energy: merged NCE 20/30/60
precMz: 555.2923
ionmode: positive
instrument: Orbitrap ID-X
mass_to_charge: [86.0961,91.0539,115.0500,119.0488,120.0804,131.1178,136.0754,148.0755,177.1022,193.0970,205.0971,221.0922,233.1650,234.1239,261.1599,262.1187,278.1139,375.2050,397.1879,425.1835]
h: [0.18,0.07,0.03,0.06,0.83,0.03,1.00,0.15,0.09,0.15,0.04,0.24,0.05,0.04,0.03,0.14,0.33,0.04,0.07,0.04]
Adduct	[M+H]+
Formula	C28H38N6O6
Smiles	CC(C)CC(NC(=O)C(Cc1ccccc1)NC(=O)CNC(=O)CNC(=O)C(N)Cc1ccc(O)cc1)C(N)=O
Name	Leu-Enkephalin amide
